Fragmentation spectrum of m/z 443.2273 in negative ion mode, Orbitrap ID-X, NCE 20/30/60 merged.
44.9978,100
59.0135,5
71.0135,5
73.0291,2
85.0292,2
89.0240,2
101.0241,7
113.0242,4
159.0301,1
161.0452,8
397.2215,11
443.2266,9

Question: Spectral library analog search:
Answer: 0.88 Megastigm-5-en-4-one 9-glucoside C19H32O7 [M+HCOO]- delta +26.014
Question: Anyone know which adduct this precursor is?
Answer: [M+HCOO]-
Question: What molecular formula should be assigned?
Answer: C21H34O7
Question: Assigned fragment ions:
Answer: 397.2215 C21H33O7-; 161.0452 C6H9O5-; 44.9978 CHO2-
Question: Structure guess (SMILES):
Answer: C(C)(C)C1C(=O)CC(C)C2CC(OC3OC(CO)C(O)C(O)C3O)C(C)=CC21
